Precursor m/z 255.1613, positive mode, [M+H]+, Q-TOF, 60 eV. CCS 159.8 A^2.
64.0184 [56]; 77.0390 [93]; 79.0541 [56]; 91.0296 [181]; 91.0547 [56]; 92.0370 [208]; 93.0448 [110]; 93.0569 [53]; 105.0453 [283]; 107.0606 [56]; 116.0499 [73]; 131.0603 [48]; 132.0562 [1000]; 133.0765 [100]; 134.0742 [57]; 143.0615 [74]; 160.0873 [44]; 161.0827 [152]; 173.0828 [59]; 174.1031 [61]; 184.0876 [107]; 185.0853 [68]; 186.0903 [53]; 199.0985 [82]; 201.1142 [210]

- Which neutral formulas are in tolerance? C15H18N4 (+3.5 ppm), C14H23ClN2 (-3.7 ppm), C10H24FN2O2P (-7.6 ppm); 11 CHNOPSFCl formulas within 10 ppm
- What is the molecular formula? C15H18N4
- Write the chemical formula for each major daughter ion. 201.1142 C11H13N4+, 199.0985 C11H11N4+, 184.0876 C11H10N3+, 173.0828 C9H9N4+, 161.0827 C8H9N4+, 132.0562 C7H6N3+, 91.0547 C7H7+, 77.0390 C6H5+
- From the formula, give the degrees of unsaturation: 9
- Best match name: 2-{2-methyl-7H-pyrrolo[2,3-d]pyrimidin-4-yl}-2,3,3a,4,7,7a-hexahydro-1H-isoindole
- Inferred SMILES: Cc1nc(N2CC3CC=CCC3C2)c2cc[nH]c2n1
